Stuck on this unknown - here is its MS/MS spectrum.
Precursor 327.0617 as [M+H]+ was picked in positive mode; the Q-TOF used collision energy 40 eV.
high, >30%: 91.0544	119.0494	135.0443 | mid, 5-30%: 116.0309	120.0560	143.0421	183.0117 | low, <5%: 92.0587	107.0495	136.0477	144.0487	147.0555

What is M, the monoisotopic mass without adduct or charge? 326.0537. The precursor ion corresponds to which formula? C14H13F2N2O3S+. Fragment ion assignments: 183.0117 C8H7O3S+; 143.0421 C6H5F2N2+; 119.0494 C8H7O+; 116.0309 C5H4F2N+; 91.0544 C7H7+. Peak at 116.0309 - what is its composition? C5H4F2N+. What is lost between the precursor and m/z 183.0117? C6H6F2N2. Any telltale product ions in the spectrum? 91.0544 = benzyl/tropylium. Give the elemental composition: C14H12F2N2O3S. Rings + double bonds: 9. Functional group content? aniline nitrogen; sulfonamide; benzene ring; pyridine; aryl fluoride. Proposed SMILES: CN(c1ncc(F)cc1F)S(=O)(=O)c1ccc2c(c1)CCO2.
